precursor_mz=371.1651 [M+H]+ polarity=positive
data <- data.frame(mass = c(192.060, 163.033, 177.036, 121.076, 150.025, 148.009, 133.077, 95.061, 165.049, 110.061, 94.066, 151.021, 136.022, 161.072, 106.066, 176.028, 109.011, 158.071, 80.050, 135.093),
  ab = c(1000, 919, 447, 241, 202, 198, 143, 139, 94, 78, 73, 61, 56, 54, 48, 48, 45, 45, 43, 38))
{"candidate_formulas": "C18H22N6OS (+0.7 ppm), C19H27ClO5 (+8.4 ppm), C17H29F3OS2 (-9.1 ppm); 84 CHNOPSFCl formulas within 10 ppm", "formula": "C18H22N6OS", "fragments": "192.060 C9H10N3S+, 163.033 C8H7N2S+, 150.025 C7H6N2S+, 148.009 C7H4N2S+, 121.076 C7H9N2+", "rdbe": "11", "smiles": "CCc1cc2c(NCC3CC(=O)N(C)C3c3cnn(C)c3)ncnc2s1", "instrument": "Bruker timsTOF Pro 2", "collision_energy": "60 eV", "ccs": "190.7"}
